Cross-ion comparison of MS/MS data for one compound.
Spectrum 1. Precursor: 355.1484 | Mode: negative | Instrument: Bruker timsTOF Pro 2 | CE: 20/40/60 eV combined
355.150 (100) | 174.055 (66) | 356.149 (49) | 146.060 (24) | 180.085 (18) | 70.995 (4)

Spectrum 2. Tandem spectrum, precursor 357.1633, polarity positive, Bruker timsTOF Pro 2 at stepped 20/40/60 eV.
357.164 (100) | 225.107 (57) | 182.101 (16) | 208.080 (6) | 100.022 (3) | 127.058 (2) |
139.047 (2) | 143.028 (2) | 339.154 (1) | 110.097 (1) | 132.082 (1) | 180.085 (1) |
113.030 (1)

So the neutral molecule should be 356.1557 from 355.1484 as [M-H]-; 356.1560 from 357.1633 as [M+H]+.
Formula: C20H24N2O2S
Fragments: from the [M+H]+ precursor, 225.107 C11H17N2OS+, 208.080 C11H14NOS+, 182.101 C10H16NS+, 100.022 C4H6NS+
Smiles: Cc1nc(C2CCCCC2)sc1C(=O)NC1c2ccccc2CC1O
